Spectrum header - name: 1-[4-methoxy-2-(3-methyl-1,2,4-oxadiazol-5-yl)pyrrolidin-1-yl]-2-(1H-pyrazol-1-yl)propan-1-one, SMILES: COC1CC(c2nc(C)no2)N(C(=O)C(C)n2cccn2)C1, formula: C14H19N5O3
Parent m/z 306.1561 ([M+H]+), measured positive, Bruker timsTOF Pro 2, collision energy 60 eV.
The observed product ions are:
+++ [> 30 %]	95.061 [C5H7N2+]
++ [5–30 %]	68.050 [C4H6N+],69.045 [C3H5N2+],94.065 [C6H8N+]
+ [≤ 5 %]	78.034 [C5H4N+],83.061 [C4H7N2+],100.076 [C5H10NO+]
CCS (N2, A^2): 166.9
